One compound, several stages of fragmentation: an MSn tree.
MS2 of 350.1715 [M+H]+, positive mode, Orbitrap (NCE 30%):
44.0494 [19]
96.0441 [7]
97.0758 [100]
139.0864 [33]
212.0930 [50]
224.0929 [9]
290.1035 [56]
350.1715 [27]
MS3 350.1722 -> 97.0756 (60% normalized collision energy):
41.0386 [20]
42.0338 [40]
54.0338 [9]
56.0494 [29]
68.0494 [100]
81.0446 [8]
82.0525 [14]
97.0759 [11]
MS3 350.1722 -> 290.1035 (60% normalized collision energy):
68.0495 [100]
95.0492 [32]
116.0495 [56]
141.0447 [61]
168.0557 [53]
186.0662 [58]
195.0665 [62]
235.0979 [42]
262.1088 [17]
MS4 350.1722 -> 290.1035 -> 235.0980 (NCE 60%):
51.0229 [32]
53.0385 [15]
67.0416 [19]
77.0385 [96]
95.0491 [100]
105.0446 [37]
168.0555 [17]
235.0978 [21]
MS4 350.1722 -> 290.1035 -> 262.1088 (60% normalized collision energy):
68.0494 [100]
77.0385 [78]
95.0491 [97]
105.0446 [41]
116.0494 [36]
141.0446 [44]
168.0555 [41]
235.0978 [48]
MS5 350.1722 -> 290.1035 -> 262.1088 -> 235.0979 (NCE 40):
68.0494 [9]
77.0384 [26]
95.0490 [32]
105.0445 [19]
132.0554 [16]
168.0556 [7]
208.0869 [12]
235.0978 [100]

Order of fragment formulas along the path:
C18H20N7O+ -(C13H11N5O)-> C5H9N2+
C18H20N7O+ -(C2H8N2)-> C16H12N5O+ -(C2HNO)-> C14H11N4+
C18H20N7O+ -(C2H8N2)-> C16H12N5O+ -(CO)-> C15H12N5+ -(CHN)-> C14H11N4+
formula	C18H19N7O
smiles	O=C1CC2(CN(c3ncnc4c3cnn4-c3ccccc3)C2)NCCN1
